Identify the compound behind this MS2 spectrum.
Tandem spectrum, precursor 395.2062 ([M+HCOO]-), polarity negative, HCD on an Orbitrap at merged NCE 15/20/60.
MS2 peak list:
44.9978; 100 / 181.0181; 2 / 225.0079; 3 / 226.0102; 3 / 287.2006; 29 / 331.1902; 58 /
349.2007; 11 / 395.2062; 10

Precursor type [M+HCOO]-; M(neutral) = 395.2062 - 44.9982 = 350.2080 Da.
Accurate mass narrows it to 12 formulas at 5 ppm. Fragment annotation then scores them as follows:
C18H32F2O2S -3.2 ppm, 82%
C20H30O5 -3.8 ppm, 96%
C14H28F2N6S +4.5 ppm, 91%
Fragment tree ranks C20H30O5 first (-3.8 ppm, RDBE 6).
Fragment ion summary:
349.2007 C20H29O5-, loss of formic acid from the adduct (CH2O2)
331.1902 C20H27O4-, loss of CH4O3
287.2006 C19H27O2-, loss of C2H4O5
44.9978 CHO2-, loss of C20H30O5
Taken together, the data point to Andrographolide (C20H30O5; C=C1CCC2C(C)(CO)C(O)CCC2(C)C1CC=C1C(=O)OCC1O).
Class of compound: Gamma butyrolactones
